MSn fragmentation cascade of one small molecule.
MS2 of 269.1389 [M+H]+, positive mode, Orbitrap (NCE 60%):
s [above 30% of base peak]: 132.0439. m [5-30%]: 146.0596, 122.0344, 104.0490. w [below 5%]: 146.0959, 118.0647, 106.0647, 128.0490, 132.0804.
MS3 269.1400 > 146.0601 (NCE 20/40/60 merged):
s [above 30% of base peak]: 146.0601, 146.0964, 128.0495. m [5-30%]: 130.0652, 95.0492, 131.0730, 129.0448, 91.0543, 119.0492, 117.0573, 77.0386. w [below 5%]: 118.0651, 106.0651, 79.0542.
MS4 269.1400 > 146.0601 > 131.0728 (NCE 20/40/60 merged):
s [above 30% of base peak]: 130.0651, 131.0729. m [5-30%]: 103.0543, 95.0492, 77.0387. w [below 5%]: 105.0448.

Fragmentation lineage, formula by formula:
C15H17N4O+ -(C6H9N3)-> C9H8NO+
Q: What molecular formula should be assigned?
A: C15H16N4O
Q: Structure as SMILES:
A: O=C(Nc1cccnn1)N1CCCCc2ccccc21
